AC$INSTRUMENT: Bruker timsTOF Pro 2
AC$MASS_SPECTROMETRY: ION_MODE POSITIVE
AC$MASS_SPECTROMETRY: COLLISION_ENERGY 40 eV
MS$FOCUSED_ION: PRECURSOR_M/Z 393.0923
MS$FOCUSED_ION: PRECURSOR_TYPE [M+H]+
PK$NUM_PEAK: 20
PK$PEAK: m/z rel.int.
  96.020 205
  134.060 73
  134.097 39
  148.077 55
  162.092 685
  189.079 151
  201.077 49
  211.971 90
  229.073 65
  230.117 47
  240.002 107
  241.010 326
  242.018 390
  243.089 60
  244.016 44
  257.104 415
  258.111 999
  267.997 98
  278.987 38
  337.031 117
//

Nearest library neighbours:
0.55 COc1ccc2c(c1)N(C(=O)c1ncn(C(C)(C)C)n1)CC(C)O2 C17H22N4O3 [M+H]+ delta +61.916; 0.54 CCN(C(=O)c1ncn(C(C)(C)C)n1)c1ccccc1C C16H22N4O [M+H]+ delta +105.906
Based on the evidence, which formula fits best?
C17H21BrN4O2
Formula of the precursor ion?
C17H22BrN4O2+
Sum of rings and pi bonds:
9
Tentative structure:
Brc1cc2c(cc1C)OC(C)CN2C(=O)c1ncn(C(C)(C)C)n1
